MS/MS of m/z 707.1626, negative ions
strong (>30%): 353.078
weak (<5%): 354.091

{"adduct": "[2M-H]-", "formula": "C16H16F2N2O3S", "instrument": "Bruker timsTOF Pro 2", "collision_energy": "40 eV", "ccs": "242.7"}
